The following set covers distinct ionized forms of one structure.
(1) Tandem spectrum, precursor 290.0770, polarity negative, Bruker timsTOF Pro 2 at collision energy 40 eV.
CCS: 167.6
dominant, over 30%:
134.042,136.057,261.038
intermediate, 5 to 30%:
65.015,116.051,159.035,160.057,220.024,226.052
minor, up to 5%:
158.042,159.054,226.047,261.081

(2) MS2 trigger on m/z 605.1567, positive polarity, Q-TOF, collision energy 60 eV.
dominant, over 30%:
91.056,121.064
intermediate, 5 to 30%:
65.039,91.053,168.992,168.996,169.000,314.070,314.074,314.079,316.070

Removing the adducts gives 291.0843 from 290.0770 as [M-H]-; 291.0837 from 605.1567 as [2M+Na]+.
FORMULA	C14H14FN3OS
FRAGMENTS	from the [M-H]- precursor, 136.057 C8H7FN-; 116.051 C8H6N-
SMILES	CCNc1nc(C(=O)N2CCc3c(F)cccc32)cs1
